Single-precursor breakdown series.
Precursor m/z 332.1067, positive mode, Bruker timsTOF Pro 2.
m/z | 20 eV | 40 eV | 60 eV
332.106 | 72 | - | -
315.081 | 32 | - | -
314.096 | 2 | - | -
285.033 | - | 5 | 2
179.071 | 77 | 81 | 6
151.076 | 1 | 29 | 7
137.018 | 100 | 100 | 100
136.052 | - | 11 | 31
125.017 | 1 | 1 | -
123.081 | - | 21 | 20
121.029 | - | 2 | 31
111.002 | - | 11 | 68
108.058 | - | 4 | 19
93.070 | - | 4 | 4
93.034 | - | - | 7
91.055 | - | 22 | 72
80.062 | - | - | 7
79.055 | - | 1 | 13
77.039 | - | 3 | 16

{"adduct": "[M+H]+", "formula": "C16H17N3O3S", "smiles": "COc1cc(C(=O)NCc2cn3ccsc3n2)cc(OC)c1C", "name": "N-({imidazo[2,1-b][1,3]thiazol-6-yl}methyl)-3,5-dimethoxy-4-methylbenzamide"}
